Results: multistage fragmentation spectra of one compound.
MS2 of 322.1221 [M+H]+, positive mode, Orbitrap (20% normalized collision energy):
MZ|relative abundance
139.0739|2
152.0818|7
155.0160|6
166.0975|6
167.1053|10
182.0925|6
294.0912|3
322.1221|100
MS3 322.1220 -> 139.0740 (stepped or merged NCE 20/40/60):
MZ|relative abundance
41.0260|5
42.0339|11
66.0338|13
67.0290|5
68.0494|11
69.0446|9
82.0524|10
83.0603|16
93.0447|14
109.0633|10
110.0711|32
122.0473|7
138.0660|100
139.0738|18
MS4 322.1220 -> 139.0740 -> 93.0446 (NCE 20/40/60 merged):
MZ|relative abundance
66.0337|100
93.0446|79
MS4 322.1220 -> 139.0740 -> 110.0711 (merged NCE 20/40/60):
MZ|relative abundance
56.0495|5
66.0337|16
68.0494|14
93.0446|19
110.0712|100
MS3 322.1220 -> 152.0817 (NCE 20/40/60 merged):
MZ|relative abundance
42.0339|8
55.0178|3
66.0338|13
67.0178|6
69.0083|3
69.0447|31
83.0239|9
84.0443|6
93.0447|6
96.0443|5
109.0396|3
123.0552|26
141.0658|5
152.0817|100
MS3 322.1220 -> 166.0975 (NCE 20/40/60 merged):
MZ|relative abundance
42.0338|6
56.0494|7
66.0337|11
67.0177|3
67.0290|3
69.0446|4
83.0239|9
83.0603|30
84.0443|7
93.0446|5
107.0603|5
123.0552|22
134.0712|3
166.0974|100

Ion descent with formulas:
C15H20N3O3S+ -(C9H11O2S)-> C6H9N3O+ -(CH4NO)-> C5H5N2+
C15H20N3O3S+ -(C9H11O2S)-> C6H9N3O+ -(CHO)-> C5H8N3+
C15H20N3O3S+ -(C8H10O2S)-> C7H10N3O+
C15H20N3O3S+ -(C7H8O2S)-> C8H12N3O+
formula: C15H19N3O3S
smiles: Cc1cc(OC)nc(N(CC)S(=O)(=O)c2ccc(C)cc2)n1
